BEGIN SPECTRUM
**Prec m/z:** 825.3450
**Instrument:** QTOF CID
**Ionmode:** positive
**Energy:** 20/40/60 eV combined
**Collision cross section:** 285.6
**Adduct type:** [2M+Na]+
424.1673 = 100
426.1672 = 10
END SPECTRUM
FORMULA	C21H27N3O3S
